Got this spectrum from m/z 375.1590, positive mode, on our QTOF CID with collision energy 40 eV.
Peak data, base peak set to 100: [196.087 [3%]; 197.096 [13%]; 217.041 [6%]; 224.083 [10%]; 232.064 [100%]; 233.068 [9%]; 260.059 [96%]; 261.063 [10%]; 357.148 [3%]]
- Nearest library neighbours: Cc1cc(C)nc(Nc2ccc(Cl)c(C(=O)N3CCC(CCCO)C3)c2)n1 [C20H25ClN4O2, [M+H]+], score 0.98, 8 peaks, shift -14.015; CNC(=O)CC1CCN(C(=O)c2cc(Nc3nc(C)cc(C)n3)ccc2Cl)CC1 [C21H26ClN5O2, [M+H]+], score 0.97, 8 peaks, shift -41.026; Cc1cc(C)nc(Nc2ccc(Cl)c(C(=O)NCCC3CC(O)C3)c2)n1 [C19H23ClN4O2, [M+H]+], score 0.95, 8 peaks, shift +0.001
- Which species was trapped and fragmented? [M+H]+
- Formula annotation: C19H23ClN4O2
- Composition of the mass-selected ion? C19H24ClN4O2+
- Report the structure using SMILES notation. Cc1cc(C)nc(Nc2ccc(Cl)c(C(=O)N3CCCC(C)(O)C3)c2)n1
- What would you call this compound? 1-{2-chloro-5-[(4,6-dimethylpyrimidin-2-yl)amino]benzoyl}-3-methylpiperidin-3-ol
